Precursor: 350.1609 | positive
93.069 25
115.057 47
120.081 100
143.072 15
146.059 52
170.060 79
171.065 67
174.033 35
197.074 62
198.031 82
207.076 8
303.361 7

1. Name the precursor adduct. [M+H]+
2. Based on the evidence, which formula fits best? C19H19N5O2
3. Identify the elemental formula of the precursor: C19H20N5O2+
4. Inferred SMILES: Cc1ccccc1C(=O)NC(C)c1ccc(-n2cc(C(N)=O)nn2)cc1
5. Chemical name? 1-(4-{1-[(2-methylphenyl)formamido]ethyl}phenyl)-1H-1,2,3-triazole-4-carboxamide
6. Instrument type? Bruker timsTOF Pro 2
7. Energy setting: 40 eV
8. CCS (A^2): 213.2
